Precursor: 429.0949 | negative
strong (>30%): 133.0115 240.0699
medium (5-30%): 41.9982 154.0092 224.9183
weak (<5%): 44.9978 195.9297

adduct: [M-H]-
candidate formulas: C21H22N2O4S2 (+0.2 ppm), C9H20ClF4N8O3P (+0.3 ppm), C17H18F3N4O4P (+0.9 ppm); 147 CHNOPSFCl formulas within 5 ppm
formula: C21H22N2O4S2
fragments: 240.0699 C11H14NO3S-; 154.0092 C7H6O2S-; 133.0115 C8H5S-; 41.9982 CNO-
diagnostic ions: 41.9982 = cyanate
smiles: O=C(NCCc1ccc(S(=O)(=O)N2CCOCC2)cc1)c1cc2ccccc2s1
instrument: Orbitrap ID-X
collision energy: 30% (normalized)
